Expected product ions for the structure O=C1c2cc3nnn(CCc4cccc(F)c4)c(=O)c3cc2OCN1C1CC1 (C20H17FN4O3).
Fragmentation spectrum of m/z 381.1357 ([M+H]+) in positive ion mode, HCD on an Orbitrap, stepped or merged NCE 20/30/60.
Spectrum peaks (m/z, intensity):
381.1361 <30%>
330.0885 <11%>
312.0781 <7%>
123.0602 <79%>
106.0285 <4%>
103.0540 <83%>
95.0489 <8%>
70.0648 <100%>
